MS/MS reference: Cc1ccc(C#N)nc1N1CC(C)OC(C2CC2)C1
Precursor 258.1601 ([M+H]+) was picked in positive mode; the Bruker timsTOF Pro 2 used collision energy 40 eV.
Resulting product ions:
{117.0458, 100} [C7H5N2+] {174.1034, 70} [C10H12N3+] {146.0722, 65} [C8H8N3+] {134.0720, 54} [C7H8N3+] {158.0721, 46} [C9H8N3+] {184.0877, 29} [C11H10N3+] {172.0877, 18} [C10H10N3+] {198.1034, 17} [C12H12N3+] {133.0641, 16} {90.0348, 13} [C6H4N+]
{171.0835, 11} {91.0553, 11} [C7H7+] {144.0563, 10} [C8H6N3+] {107.0612, 10} [C6H7N2+] {170.0719, 10} [C10H8N3+] {216.1136, 8} [C12H14N3O+] {132.0566, 6} [C7H6N3+] {77.0399, 6} [C6H5+] {79.0556, 6} [C6H7+]
